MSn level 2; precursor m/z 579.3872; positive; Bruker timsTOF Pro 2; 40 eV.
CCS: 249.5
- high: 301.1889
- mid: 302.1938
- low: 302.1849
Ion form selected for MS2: [2M+Na]+. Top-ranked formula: C16H26N2O2. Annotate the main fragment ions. 301.1889 C16H26N2NaO2+.
